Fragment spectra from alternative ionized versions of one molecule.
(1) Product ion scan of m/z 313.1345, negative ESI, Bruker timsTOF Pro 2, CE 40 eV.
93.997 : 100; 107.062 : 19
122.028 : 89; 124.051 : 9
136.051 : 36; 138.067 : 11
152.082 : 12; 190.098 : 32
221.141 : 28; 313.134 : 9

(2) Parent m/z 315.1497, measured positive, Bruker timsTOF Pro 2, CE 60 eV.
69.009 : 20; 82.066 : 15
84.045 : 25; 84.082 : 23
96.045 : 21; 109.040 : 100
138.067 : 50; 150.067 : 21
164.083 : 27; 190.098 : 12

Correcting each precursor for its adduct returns 314.1418 from 313.1345 as [M-H]-; 314.1424 from 315.1497 as [M+H]+.
- Determine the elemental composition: C13H22N4O3S
- Major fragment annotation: from the [M+H]+ precursor, 164.083 C8H10N3O+; 150.067 C7H8N3O+; 138.067 C6H8N3O+; 109.040 C5H5N2O+; 84.082 C5H10N+
- Can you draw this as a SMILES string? CCS(=O)(=O)N(C)C1CCN(c2nc(C)cc(=O)[nH]2)CC1
